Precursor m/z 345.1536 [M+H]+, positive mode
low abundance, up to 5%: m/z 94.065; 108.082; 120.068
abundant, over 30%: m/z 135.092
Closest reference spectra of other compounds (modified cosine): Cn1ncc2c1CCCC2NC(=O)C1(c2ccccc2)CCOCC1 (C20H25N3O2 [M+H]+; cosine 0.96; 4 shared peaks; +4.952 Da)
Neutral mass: 344.1460
Identify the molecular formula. C15H19F3N4O2
Exercise: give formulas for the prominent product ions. 135.092 C8H11N2+, 94.065 C6H8N+
Structure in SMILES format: Cn1ncc2c1CCCC2NC(=O)C1CC(=O)N(CC(F)(F)F)C1
Can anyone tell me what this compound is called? N-(1-methyl-4,5,6,7-tetrahydro-1H-indazol-4-yl)-5-oxo-1-(2,2,2-trifluoroethyl)pyrrolidine-3-carboxamide
Which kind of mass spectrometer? Bruker timsTOF Pro 2
Energy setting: 40 eV
CCS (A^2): 169.2
